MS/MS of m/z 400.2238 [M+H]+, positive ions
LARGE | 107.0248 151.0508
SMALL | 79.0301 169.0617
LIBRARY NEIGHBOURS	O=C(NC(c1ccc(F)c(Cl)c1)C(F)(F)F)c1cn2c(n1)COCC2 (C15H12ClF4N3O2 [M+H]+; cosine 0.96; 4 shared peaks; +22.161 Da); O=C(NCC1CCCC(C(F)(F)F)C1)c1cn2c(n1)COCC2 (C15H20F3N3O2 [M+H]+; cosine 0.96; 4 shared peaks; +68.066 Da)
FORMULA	C22H29N3O4
SMILES	COc1ccc(CCC2CCCCN2C(=O)c2cn3c(n2)COCC3)cc1OC
INSTRUMENT	Bruker timsTOF Pro 2
COLLISION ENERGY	60 eV
CCS	188.0
